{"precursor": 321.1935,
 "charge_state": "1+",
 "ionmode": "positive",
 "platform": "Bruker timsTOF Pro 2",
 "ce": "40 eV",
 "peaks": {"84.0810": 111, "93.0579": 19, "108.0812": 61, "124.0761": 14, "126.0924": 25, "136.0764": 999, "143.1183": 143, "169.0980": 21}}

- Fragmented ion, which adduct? [M+H]+
- Provide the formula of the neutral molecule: C16H24N4O3
- In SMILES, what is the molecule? CC(=O)NC1CCCN(C(=O)NCc2c(C)cc(C)[nH]c2=O)C1
